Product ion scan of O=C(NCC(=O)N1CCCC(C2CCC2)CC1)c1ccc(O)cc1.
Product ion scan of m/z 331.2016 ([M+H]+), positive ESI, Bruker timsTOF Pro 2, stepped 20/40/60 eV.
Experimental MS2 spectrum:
strong (>30%): 154.159 [C10H20N+] 121.029 [C7H5O2+]
medium (5-30%): 211.181 [C12H23N2O+] 178.050 [C9H8NO3+] 93.034 [C6H5O+] 331.202 [C19H27N2O3+]
